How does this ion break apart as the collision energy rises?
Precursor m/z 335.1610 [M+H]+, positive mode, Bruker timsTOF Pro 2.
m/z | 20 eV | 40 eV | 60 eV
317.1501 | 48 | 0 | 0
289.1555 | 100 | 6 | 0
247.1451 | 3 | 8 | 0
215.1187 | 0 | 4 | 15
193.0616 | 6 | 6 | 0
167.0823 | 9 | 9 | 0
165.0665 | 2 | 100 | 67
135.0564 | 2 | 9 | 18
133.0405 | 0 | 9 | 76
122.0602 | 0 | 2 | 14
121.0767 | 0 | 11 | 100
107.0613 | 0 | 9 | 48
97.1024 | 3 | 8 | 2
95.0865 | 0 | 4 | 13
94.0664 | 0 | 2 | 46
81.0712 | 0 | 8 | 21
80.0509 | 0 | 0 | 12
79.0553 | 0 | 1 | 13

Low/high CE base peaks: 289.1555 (C16H21N2O3+) / 121.0767 (C7H9N2+).
Assign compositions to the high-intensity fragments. 317.1501 C17H21N2O4+, 289.1555 C16H21N2O3+, 215.1187 C13H15N2O+, 165.0665 C8H9N2O2+, 135.0564 C7H7N2O+, 133.0405 C7H5N2O+, 122.0602 C7H8NO+, 121.0767 C7H9N2+
Which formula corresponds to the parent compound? C17H22N2O5
Structural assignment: COC(=O)Nc1ccc(NC(=O)CC2(C(=O)O)CCCCC2)cc1
